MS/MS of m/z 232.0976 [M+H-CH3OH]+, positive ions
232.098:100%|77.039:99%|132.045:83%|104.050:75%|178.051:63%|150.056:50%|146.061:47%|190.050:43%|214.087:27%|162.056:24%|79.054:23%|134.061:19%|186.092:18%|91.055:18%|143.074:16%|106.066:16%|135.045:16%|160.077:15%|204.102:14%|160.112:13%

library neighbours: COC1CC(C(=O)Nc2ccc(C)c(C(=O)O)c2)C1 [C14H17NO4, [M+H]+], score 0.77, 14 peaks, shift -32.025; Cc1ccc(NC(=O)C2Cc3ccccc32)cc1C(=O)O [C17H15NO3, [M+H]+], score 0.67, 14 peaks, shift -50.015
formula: C14H17NO4
fragments: 214.087 C13H12NO2+, 190.050 C10H8NO3+, 178.051 C9H8NO3+, 150.056 C8H8NO2+, 146.061 C9H8NO+, 132.045 C8H6NO+, 104.050 C7H6N+, 77.039 C6H5+
diagnostic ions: 77.039 = phenyl
smiles: COC(C(=O)Nc1ccc(C)c(C(=O)O)c1)C1CC1
name: 5-(2-cyclopropyl-2-methoxyacetamido)-2-methylbenzoic acid
instrument: Bruker timsTOF Pro 2
collision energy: stepped 20/40/60 eV
ccs: 152.5
